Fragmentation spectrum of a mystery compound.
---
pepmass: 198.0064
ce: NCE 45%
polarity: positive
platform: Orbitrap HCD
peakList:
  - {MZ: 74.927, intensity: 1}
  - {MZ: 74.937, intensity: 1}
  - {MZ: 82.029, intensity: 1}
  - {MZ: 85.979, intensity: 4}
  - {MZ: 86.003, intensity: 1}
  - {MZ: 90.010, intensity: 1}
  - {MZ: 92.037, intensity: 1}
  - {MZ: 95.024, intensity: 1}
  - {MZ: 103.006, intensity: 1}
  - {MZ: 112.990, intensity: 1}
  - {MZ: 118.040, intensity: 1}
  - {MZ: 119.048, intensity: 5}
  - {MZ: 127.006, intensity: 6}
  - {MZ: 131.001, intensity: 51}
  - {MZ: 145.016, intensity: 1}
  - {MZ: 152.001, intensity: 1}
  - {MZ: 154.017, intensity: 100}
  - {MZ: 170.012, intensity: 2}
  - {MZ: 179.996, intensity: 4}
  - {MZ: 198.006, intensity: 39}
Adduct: [M+H]+
Precursor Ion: C7H5ClN3O2+
Fragments: 179.996 C7H3ClN3O+; 154.017 C6H5ClN3+; 119.048 C6H5N3+
Formula: C7H4ClN3O2
Groups: carboxylic acid; imidazole; pyrimidine; aryl chloride
Smiles: O=C(O)c1cnc2ncc(Cl)cn12
